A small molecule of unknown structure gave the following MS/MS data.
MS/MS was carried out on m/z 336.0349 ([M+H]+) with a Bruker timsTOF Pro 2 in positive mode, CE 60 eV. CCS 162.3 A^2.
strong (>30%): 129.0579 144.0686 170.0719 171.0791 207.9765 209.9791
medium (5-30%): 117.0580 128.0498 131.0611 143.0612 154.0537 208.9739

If [M+H]+ is correct, the neutral compound is 336.0349 - 1.0073 = 335.0276 Da.
Allowing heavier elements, C14H14BrN3O2 fits at +2.0 ppm (RDBE 9).
Peak-by-peak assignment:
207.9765 C9H7BrN+, loss of C5H8N2O2
170.0719 C10H8N3+, loss of C4H7BrO2
129.0579 C9H7N+, loss of C5H8BrN2O2
128.0498 C9H6N+, loss of C5H9BrN2O2
117.0580 C8H7N+, loss of C6H8BrN2O2
Interpreted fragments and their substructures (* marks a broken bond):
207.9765 *Cc1c[nH]c2ccc(Br)cc12
129.0579 *Cc1c[nH]c2ccc(*)cc12
128.0498 *Cc1c[nH]c2ccc(*)cc12
117.0580 *c1ccc2[nH]cc(*)c2c1
Final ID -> COCCc1nc(Cc2c[nH]c3ccc(Br)cc23)no1 | C14H14BrN3O2
